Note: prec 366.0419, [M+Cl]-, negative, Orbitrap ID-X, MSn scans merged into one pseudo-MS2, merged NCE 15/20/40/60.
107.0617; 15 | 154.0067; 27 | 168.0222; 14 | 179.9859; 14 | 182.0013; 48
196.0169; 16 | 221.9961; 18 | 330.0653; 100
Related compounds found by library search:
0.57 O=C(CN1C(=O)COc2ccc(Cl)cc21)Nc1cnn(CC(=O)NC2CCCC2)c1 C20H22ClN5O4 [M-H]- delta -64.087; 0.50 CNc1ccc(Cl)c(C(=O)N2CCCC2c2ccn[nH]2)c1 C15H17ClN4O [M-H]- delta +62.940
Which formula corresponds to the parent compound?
C16H14ClN3O3
What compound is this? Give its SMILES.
Cc1ccncc1NC(=O)CN1C(=O)COc2ccc(Cl)cc21
Identify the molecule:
2-(6-chloro-3-oxo-2,3-dihydro-4H-1,4-benzoxazin-4-yl)-N-(4-methylpyridin-3-yl)acetamide
